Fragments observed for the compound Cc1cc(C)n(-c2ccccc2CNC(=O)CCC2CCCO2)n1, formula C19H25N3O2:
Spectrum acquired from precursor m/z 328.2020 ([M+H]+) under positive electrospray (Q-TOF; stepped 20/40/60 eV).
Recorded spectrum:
85.0284 (13, C4H5O2+), 127.0759 (14, C7H11O2+), 143.0740 (8, C10H9N+), 144.0811 (9, C10H10N+), 170.0845 (10, C11H10N2+), 185.1082 (100, C12H13N2+), 202.1348 (20, C12H16N3+), 328.2028 (83, C19H26N3O2+)
CCS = 178.5
